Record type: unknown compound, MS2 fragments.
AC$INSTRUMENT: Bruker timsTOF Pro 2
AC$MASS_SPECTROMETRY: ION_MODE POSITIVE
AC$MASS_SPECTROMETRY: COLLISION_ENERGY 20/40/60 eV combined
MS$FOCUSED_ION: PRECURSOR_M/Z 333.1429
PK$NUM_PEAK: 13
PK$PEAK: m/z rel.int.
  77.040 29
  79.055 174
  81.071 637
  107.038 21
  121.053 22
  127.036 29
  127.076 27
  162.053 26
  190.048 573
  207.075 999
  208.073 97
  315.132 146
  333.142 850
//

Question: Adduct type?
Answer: [M+H]+
Question: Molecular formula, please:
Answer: C15H19F3N2O3
Question: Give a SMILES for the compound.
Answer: O=C(NCc1cccc(OCC(F)(F)F)n1)C1CCC(O)CC1
